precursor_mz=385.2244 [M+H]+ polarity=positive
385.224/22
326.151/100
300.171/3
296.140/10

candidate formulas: C18H29FN4O4 (-0.4 ppm), C21H28N4O3 (+2.6 ppm), C11H26F6N8 (-3.5 ppm), C15H29N8O2P (+5.2 ppm), C18H34F2O4S (+6.6 ppm); 57 CHNOPSFCl formulas within 10 ppm
formula: C21H28N4O3
fragments: 326.151 C18H20N3O3+; 296.140 C17H18N3O2+
rdbe: 10
groups: amide; methoxy; benzene ring; pyrazole
smiles: COCc1ccc(C(=O)NCC2CCn3ncc(C(=O)NC(C)C)c3C2)cc1
instrument: Bruker timsTOF Pro 2
collision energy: 20 eV
ccs: 197.9
